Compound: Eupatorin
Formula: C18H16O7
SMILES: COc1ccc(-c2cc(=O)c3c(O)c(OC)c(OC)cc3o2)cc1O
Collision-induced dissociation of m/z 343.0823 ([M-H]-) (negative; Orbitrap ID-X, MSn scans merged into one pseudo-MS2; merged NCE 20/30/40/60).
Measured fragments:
328.0573 100.0 = C17H12O7-
343.0805 57.8 = C18H15O7-
313.0339 43.7 = C16H9O7-
298.0106 41.0
270.0159 35.3
285.0393 19.4 = C15H9O6-
214.0265 8.3
132.0215 6.0
198.0316 5.9
170.0370 5.2 = C11H6O2-
110.0008 4.9
242.0212 4.6
269.0080 4.6
165.9904 4.3
136.9878 3.8
241.0133 3.1
